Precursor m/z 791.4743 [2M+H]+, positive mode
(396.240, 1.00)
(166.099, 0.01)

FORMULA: C22H29N5O2
GROUPS: amide, tertiary amine, urea, benzene ring, pyridine, piperidine
SMILES: CN(C)C(=O)c1cc(NC(=O)NCC2CCCN(Cc3ccccc3)C2)ccn1
NAME: 4-({[(1-benzylpiperidin-3-yl)methyl]carbamoyl}amino)-N,N-dimethylpyridine-2-carboxamide
INSTRUMENT: Bruker timsTOF Pro 2
COLLISION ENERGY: 20 eV
CCS: 274.6
